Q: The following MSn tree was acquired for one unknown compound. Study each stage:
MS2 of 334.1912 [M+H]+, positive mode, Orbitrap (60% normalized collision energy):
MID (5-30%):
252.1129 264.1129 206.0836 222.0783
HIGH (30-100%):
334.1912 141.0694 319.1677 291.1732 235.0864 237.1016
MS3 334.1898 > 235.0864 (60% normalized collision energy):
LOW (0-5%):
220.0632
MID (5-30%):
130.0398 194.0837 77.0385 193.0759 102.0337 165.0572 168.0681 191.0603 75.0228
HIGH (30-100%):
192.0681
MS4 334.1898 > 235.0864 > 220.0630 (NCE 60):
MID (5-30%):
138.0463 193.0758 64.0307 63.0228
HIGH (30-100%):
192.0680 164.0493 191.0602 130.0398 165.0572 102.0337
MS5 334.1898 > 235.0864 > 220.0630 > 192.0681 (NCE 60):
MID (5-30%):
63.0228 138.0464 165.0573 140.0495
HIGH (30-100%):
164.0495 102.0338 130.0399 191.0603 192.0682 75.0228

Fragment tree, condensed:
C21H24N3O+ -(C6H13N)-> C15H11N2O+ -(CH3)-> C14H8N2O+ -(CO)-> C13H8N2+
Q: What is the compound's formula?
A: C21H23N3O
Q: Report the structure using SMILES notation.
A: COc1ccc(-c2nc(N3CCCC(C)C3)c3ccccc3n2)cc1
